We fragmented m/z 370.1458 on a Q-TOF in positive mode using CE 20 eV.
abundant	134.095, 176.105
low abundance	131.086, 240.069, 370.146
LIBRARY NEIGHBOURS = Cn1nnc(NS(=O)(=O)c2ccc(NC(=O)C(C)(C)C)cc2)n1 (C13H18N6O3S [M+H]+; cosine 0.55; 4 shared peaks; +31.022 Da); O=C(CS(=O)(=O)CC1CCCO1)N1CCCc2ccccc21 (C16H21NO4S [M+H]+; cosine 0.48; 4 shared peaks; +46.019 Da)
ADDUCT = [M+Na]+
NEUTRAL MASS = 347.1555
FORMULA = C19H25NO3S
SMILES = O=C(CS(=O)(=O)C1CCCc2ccccc21)NC(C1CC1)C1CC1
